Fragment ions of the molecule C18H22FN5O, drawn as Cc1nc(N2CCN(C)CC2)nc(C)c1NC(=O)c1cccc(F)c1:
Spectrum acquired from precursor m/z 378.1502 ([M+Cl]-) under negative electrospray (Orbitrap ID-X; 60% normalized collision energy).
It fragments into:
95.030[792] (C6H4F-)
246.137[999] (C12H16N5O-)
324.164[505] (C18H19FN5-)
342.175[571] (C18H21FN5O-)
